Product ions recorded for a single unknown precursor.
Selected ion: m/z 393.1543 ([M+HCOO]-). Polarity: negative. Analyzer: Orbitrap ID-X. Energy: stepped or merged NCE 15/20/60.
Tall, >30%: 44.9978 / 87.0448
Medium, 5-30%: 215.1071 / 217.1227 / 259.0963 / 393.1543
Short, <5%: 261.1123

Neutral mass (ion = [M+HCOO]-): 393.1543 - 44.9982 = 348.1561 Da.
5 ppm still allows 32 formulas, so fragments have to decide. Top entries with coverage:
C20H25FO2S +0.5 ppm, 100%
C19H24O6 -3.4 ppm, 100%
C15H20N6O4 +4.3 ppm, 100%
Fragment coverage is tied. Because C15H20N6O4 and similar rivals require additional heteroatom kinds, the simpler C19H24O6 is chosen (-3.4 ppm; RDBE 8).
Diagnostic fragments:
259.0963 C15H15O4-, loss of C5H10O4
217.1227 C14H17O2-, loss of C6H8O6
215.1071 C14H15O2-, loss of C6H10O6
87.0448 C4H7O2-, loss of C16H18O6
44.9978 CHO2-, loss of C19H24O6
Structural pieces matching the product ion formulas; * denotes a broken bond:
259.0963 *C1CC(C)(O)C=CC(=O)C(C)=CC2OC(=O)C(=C)C12
87.0448 *OC(=O)C(C)C
Identified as tagitinin C (C19H24O6); SMILES: C=C1C(=O)OC2C=C(C)C(=O)C=CC(C)(O)CC(OC(=O)C(C)C)C12
What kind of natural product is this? Terpenoids > Sesquiterpenoids > Germacrane sesquiterpenoids
Characteristic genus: Tithonia
